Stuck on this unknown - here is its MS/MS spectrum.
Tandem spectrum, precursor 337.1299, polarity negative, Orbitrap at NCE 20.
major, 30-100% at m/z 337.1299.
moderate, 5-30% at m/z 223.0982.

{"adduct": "[M-H]-", "neutral_mass": "338.1379", "precursor_ion": "C18H17N4O3-", "fragments": "223.0982 C13H11N4-", "formula": "C18H18N4O3", "rdbe": "12", "groups": "amide; alcohol; benzene ring; pyridine; pyrazole", "smiles": "Cc1nn(-c2ccccc2)c2ncc(NC(=O)C3(O)CCOC3)cc12"}
